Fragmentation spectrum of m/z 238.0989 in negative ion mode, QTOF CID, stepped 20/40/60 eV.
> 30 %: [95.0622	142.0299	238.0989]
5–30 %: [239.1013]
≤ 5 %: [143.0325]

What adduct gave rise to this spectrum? [M-H]-
MolecularFormula: C14H13N3O
What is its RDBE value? 10
Identify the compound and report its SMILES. C#Cc1cccc(NC(=O)c2cc(C)nn2C)c1
